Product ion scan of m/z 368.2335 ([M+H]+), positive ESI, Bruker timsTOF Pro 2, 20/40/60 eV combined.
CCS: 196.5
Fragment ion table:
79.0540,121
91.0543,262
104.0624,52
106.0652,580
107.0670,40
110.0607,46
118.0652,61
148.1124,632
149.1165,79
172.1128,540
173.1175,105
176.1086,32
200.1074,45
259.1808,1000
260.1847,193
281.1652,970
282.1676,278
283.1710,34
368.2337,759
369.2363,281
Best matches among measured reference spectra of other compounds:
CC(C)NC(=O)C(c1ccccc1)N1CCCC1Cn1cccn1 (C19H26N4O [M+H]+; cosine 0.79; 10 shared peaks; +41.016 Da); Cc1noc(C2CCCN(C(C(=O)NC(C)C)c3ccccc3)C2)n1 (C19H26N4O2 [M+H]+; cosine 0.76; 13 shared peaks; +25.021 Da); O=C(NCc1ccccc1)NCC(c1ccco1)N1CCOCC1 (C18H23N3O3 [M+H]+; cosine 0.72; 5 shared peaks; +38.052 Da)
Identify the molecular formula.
C22H29N3O2
Proposed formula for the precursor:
C22H30N3O2+
Which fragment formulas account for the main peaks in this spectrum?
281.1652 C18H21N2O+, 259.1808 C16H23N2O+, 172.1128 C12H14N+, 148.1124 C10H14N+, 106.0652 C7H8N+
The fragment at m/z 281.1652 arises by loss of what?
C4H9NO
Structure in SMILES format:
Cc1cnccc1OC1CCN(C(C(=O)NC(C)C)c2ccccc2)CC1
Substance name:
2-{4-[(3-methylpyridin-4-yl)oxy]piperidin-1-yl}-2-phenyl-N-(propan-2-yl)acetamide
